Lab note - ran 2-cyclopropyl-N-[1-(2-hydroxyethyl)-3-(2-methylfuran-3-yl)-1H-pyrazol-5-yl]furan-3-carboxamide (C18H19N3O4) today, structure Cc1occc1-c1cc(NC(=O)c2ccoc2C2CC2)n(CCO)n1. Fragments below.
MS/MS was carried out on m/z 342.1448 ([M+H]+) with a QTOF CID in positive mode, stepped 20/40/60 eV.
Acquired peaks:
| m/z | rel. int. | ion |
|---|---|---|
| 77.040 | 30 | C6H5+ |
| 79.055 | 26 | C6H7+ |
| 107.050 | 70 | C7H7O+ |
| 135.045 | 100 | C8H7O2+ |
| 179.071 | 66 |  |
| 190.098 | 3 | C10H12N3O+ |
| 342.146 | 71 | C18H20N3O4+ |
Ion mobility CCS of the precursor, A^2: 181.9
